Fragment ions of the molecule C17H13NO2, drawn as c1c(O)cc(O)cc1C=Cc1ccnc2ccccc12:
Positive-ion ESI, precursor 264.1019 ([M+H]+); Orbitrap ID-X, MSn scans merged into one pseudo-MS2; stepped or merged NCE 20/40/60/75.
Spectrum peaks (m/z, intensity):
115.054 Th / 32; 127.054 Th / 31; 130.065 Th / 50; 143.073 Th / 53; 145.065 Th / 32
154.065 Th / 332; 155.073 Th / 35; 163.054 Th / 40; 167.073 Th / 43; 170.061 Th / 54
180.081 Th / 75; 189.070 Th / 27; 190.065 Th / 27; 191.073 Th / 39; 192.081 Th / 61
193.089 Th / 49; 194.097 Th / 55; 217.089 Th / 41; 262.087 Th / 59; 264.102 Th / 1000
